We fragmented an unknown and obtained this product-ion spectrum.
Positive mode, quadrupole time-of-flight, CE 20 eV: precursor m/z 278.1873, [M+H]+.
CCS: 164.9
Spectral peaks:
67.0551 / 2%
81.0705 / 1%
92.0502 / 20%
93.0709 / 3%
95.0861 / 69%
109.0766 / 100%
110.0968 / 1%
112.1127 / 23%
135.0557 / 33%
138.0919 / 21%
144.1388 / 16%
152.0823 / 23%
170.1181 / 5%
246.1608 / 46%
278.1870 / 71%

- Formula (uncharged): C15H23N3O2
- Title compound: 3-{[1-(2-methoxyethyl)cyclobutyl]methyl}-1-[(pyridin-3-yl)methyl]urea
- Resolved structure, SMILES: COCCC1(CNC(=O)NCc2cccnc2)CCC1
